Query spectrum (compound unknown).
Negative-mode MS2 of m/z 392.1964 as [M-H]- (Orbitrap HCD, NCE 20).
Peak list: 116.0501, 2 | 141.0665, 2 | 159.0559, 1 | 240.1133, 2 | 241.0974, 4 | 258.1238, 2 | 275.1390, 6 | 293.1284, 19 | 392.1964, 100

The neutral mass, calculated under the [M-H]- assumption, is 392.1964 + 1.0073 = 393.2037 Da.
Searched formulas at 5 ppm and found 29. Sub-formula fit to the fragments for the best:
C16H24FN9O2 -0.1 ppm, 83%
C13H25F2N9O3 -3.0 ppm, 97%
C23H27N3O3 -4.0 ppm, 100%
C14H29FN7O3P -4.3 ppm, 89%
Tied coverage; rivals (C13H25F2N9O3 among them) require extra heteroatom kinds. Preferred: C23H27N3O3, -4.0 ppm, RDBE 12.
Given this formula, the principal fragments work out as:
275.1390 C15H19N2O3-, loss of C8H7N
241.0974 C14H13N2O2-, loss of C9H13NO
Chemical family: Organic acids and derivatives > Carboxylic acids and derivatives
The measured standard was EiM08-08651 (C23H27N3O3), SMILES COc1ccc(CCNC(=O)C(NC(=O)c2cc3ccccc3[nH]2)C(C)C)cc1.
